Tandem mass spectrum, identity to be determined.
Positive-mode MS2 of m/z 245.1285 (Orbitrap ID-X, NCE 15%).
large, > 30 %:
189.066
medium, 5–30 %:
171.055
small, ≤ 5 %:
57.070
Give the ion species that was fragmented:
[M+H]+
What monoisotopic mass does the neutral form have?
244.1212
Best-matching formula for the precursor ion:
C14H17N2O2+
Key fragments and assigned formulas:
189.066 C10H9N2O2+; 171.055 C10H7N2O+; 57.070 C4H9+
Peak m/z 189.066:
C10H9N2O2+
What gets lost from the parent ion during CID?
C4H8 (butene) to 189.066
Which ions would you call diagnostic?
57.070 = butyl cation
Which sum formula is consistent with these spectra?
C14H16N2O2
DBE:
8
Contained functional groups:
carboxylic acid; benzene ring; pyrazole
Suggested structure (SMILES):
CC(C)(C)n1ncc(C(=O)O)c1-c1ccccc1
